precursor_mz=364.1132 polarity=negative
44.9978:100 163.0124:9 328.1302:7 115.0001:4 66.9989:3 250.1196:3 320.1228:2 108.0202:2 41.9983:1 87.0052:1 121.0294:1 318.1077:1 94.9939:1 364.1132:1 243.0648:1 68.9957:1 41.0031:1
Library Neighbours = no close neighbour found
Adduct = [M+HCOO]-
Formula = C13H16F3N3O3
Precursor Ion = C14H17F3N3O5-
Fragments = 163.0124 C5H2F3N2O-
Smiles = O=C(NCCn1nc(C(F)(F)F)ccc1=O)C1CCOCC1
Instrument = Orbitrap ID-X, MSn scans merged into one pseudo-MS2
Collision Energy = merged NCE 15/20/40/60
